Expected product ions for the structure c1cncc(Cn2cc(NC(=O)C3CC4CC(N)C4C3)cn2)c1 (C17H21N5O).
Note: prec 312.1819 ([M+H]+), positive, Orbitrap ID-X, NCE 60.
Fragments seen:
65.0383, 11
67.0540, 14
91.0540, 28
92.0492, 100
93.0571, 10
93.0696, 37
95.0489, 18
95.0853, 10
